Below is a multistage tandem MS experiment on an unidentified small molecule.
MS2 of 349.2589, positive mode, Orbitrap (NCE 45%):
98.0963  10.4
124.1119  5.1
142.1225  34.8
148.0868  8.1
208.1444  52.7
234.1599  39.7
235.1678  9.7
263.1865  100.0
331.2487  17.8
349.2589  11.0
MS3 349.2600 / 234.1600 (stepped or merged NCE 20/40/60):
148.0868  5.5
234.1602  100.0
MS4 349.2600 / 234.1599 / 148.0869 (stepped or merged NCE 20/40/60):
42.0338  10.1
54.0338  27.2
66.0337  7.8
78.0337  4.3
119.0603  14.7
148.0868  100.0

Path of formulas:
C19H33N4O2+, minus C6H13NO gives C13H20N3O+, minus C5H10O gives C8H10N3+
adduct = [M+H]+
formula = C19H32N4O2
smiles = C1(C)(O)CCN(C(C)c2nc(C)cc(N3CCC(C)(O)CC3)n2)CC1
